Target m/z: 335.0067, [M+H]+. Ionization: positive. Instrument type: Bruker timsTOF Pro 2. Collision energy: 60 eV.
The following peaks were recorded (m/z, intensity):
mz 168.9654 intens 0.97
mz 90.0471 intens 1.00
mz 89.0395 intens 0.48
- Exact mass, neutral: 333.9987
- Proposed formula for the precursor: C11H16BrN2O3S+
- Annotated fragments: 168.9654 C7H6Br+, 90.0471 C7H6+, 89.0395 C7H5+
- Formula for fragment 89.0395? C7H5+
- To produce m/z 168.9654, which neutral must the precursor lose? C4H10N2O3S
- What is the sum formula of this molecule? C11H15BrN2O3S
- Ring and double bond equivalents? 5
- List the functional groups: amide, sulfonamide, benzene ring, aryl bromide
- Structure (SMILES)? C(C)N(CC(N)=O)S(=O)(=O)c1cc(C)cc(Br)c1
- Name: 2-(N-ethyl-3-bromo-5-methylbenzenesulfonamido)acetamide
